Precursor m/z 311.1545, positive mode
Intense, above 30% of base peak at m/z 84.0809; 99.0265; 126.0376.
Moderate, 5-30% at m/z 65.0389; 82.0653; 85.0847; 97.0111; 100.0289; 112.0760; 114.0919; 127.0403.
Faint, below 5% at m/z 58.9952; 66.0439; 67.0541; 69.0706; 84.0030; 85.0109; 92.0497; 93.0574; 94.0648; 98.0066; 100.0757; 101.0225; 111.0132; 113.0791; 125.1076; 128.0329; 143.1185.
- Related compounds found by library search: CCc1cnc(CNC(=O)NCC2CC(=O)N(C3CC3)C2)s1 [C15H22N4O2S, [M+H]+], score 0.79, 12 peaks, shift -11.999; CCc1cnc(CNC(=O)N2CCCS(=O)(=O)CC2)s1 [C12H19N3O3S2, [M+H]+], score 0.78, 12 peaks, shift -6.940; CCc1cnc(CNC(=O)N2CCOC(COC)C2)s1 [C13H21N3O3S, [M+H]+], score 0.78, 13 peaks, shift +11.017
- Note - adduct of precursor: [M+H]+
- Which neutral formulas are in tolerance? C11H23FN4O3S (-0.9 ppm), C14H22N4O2S (+2.8 ppm), C11H26N4O2S2 (-8.0 ppm), C17H24FO2P (-8.3 ppm), C18H24ClFO (-8.9 ppm); 28 CHNOPSFCl formulas within 10 ppm
- What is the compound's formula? C14H22N4O2S
- What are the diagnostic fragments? 84.0809 = tetrahydropyridinium (piperidine type)
- Number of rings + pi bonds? 6
- Suggested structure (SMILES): CCc1cnc(CNC(=O)N2CCCC(C(=O)NC)C2)s1
- Compound: N1-[(5-ethyl-1,3-thiazol-2-yl)methyl]-N3-methylpiperidine-1,3-dicarboxamide
- Which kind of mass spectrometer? Bruker timsTOF Pro 2
- Which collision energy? 60 eV
- CCS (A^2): 172.0
